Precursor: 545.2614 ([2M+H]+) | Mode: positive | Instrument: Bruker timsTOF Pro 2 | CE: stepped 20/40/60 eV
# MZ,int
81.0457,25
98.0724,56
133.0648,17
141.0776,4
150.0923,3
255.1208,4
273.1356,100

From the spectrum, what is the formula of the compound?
C14H16N4O2
Precursor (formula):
C28H33N8O4+
Rings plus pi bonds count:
9
Best-matching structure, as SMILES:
O=C(NCc1cc[nH]n1)NC1c2ccccc2CC1O
